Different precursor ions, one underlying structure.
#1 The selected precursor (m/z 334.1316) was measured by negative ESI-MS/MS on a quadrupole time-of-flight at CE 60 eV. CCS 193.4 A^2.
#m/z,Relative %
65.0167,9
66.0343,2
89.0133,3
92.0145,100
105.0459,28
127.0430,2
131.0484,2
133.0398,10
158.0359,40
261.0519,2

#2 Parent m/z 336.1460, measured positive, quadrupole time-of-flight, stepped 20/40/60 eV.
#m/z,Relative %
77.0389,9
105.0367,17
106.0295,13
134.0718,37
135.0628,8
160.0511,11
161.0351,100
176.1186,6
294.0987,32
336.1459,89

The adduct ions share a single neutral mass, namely 335.1389 from 334.1316 as [M-H]-; 335.1387 from 336.1460 as [M+H]+.
- Molecular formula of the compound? C18H17N5O2
- Fragment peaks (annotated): from the [M+H]+ precursor, 294.0987 C15H12N5O2+; 161.0351 C8H5N2O2+; 160.0511 C8H6N3O+; 134.0718 C7H8N3+; 77.0389 C6H5+
- 2D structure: CC(C)n1cc2ccc(NC(=O)c3cc(-c4ccco4)[nH]n3)cc2n1
- Name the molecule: 5-(furan-2-yl)-N-[2-(propan-2-yl)-2H-indazol-6-yl]-1H-pyrazole-3-carboxamide
